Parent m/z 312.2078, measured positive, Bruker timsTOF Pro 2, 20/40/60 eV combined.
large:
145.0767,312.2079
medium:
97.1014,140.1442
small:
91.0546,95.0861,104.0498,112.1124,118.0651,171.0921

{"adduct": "[M+H]+", "formula": "C19H25N3O", "smiles": "CC1CCCC(NC(=O)C(C)n2ccnc2-c2ccccc2)C1"}
